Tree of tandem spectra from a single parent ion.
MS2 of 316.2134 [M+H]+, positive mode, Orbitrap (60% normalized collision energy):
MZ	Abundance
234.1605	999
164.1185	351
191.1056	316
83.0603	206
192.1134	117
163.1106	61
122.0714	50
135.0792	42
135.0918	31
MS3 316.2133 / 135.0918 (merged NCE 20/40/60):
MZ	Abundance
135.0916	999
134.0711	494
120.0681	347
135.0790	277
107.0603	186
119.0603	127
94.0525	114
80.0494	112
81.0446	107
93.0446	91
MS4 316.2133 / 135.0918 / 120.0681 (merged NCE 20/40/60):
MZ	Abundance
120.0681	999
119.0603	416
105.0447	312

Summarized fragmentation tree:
C17H26N5O+, minus C9H15N3O gives C8H11N2+, minus CH3 gives C7H8N2+
Formula: C17H25N5O
Smiles: CC(C)Cc1cc(N2CCC(O)(c3nccn3C)CC2)ncn1
